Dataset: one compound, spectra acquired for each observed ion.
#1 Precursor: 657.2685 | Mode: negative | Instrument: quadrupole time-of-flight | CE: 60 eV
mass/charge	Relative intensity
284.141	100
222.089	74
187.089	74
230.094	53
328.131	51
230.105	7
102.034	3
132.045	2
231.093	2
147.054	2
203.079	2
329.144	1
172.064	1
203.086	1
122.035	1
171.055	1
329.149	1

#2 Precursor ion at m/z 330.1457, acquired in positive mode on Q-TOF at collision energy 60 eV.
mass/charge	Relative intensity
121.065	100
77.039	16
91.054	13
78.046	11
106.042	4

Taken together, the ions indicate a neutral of 329.1379 from 657.2685 as [2M-H]-, 329.1384 from 330.1457 as [M+H]+.
MolecularFormula:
C17H19N3O4
Label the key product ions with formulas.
from the [2M-H]- precursor, 328.131 C17H18N3O4-, 284.141 C16H18N3O2-, 230.094 C12H12N3O2-, 222.089 C10H12N3O3-, 187.089 C11H11N2O-
Candidate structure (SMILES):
COc1ccc(Cn2cc(C(=O)N3CCC(C(=O)O)C3)cn2)cc1
